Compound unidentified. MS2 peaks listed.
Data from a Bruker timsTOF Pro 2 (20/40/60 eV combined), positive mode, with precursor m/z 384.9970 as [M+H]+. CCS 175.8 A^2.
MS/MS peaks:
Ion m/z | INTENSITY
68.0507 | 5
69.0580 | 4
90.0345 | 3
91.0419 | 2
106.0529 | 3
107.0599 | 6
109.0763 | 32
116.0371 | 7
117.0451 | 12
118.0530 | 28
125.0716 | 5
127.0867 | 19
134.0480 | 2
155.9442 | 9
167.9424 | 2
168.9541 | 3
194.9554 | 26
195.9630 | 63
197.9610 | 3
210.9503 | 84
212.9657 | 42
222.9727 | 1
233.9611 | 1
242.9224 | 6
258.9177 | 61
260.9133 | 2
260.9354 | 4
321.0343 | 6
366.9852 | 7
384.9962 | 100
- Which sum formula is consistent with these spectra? C13H13BrN4O3S
- Can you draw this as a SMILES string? N#CCC1(O)CCN(S(=O)(=O)c2c[nH]c3ncc(Br)cc23)C1
